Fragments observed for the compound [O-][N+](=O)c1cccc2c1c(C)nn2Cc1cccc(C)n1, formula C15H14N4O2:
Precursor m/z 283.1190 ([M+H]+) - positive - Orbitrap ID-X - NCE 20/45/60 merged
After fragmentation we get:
(77.038, 4) "C6H5+"; (79.054, 30); (94.065, 4) "C6H8N+"; (95.049, 4); (106.065, 31) "C7H8N+"; (107.073, 20) "C7H9N+"; (124.075, 43); (144.068, 3) "C9H8N2+"; (237.126, 6) "C15H15N3+"; (283.119, 100) "C15H15N4O2+"
